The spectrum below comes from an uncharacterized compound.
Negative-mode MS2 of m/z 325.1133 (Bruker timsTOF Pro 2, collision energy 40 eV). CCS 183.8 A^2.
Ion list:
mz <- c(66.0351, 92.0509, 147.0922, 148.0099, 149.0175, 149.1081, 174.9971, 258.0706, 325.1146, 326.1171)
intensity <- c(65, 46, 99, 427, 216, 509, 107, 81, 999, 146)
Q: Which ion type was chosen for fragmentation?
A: [M-H]-
Q: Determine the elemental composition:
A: C17H18N4OS
Q: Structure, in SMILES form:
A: O=C(Nc1nc2ccccc2s1)N1CCC(n2cccc2)CC1
